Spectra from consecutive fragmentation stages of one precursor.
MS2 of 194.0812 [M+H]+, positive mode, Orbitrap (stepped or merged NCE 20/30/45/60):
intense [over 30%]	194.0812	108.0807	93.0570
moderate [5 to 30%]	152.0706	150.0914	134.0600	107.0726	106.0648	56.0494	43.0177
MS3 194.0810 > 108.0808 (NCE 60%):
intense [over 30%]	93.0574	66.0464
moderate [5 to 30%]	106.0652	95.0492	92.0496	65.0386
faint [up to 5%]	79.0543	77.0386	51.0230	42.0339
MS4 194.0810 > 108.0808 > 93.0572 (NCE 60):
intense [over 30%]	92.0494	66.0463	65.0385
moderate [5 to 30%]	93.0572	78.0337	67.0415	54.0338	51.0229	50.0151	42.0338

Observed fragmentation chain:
C10H12NO3+ -(C3H2O3)-> C7H10N+ -(CH3)-> C6H7N+
{"formula": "C10H11NO3", "smiles": "CN(C(C)=O)c1ccc(C(=O)O)cc1"}
